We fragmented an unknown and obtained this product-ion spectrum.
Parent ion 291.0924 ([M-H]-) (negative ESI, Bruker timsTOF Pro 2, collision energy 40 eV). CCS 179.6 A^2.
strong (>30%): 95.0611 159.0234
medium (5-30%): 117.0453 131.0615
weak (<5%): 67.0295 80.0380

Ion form [M-H]-; neutral M computed as 291.0924 + 1.0073 = 292.0997.
Filtering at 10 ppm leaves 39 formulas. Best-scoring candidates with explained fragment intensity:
C11H10F2N8 +0.1 ppm, 100%
C13H13F5N2 -0.7 ppm, 100%
C13H16N4O2S +1.0 ppm, 100%
C21H12N2 -1.3 ppm, 100%
Equally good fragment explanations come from C13H16N4O2S and C21H12N2. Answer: C13H16N4O2S, with +1.0 ppm error and RDBE 8.
So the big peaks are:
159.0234 C5H7N2O2S-, loss of C8H8N2
131.0615 C8H7N2-, loss of C5H8N2O2S
117.0453 C7H5N2-, loss of C6H10N2O2S
95.0611 C5H7N2-, loss of C8H8N2O2S
The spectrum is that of N-(2-cyclopropylpyridin-3-yl)-1-ethyl-1H-pyrazole-4-sulfonamide, C13H16N4O2S, SMILES CCn1cc(S(=O)(=O)Nc2cccnc2C2CC2)cn1.
